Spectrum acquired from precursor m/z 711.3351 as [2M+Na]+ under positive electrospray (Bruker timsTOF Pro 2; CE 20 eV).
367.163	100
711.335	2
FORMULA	C19H24N2O4
RDBE	9
